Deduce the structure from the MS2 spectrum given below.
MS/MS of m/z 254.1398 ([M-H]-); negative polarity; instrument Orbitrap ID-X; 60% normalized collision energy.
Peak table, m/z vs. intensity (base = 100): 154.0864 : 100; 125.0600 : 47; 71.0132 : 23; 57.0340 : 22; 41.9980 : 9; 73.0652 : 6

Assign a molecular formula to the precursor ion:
C13H20NO4-
Fragment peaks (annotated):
73.0652 C4H9O-; 71.0132 C3H3O2-; 57.0340 C3H5O-; 41.9980 CNO-
Signature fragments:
41.9980 = cyanate
Predicted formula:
C13H21NO4
Ring/double-bond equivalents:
4
What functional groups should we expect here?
carboxylic acid; carbamate
Give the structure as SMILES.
CC(C)(C)OC(=O)N1CC(C2CC(C(=O)O)C2)C1
